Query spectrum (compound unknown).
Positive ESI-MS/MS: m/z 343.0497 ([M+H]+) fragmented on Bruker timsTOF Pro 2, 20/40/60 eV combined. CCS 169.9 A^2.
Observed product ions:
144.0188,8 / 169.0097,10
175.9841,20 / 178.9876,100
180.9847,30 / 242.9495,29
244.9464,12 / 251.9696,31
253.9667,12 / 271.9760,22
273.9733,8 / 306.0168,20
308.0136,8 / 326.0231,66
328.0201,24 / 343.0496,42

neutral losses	H3N (ammonia) to 326.0231
formula	C12H14ClF3N2O2S
smiles	NC1CCN(S(=O)(=O)c2ccc(Cl)cc2C(F)(F)F)CC1
